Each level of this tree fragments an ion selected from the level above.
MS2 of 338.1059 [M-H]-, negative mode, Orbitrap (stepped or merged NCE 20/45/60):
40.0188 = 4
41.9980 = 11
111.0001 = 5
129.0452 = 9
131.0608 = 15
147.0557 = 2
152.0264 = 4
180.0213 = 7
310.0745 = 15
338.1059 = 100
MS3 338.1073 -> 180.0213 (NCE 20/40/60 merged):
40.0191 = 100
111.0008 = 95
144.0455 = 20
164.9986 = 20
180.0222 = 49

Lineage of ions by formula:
C19H17ClN3O- -(C10H10N2)-> C9H7ClNO-
Identify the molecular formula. C19H18ClN3O. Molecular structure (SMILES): c1cc(Cl)ccc1C1(NC(=O)Cc2c[nH]c3ncccc23)CCC1. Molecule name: N-[1-(4-chlorophenyl)cyclobutyl]-2-{1H-pyrrolo[2,3-b]pyridin-3-yl}acetamide.
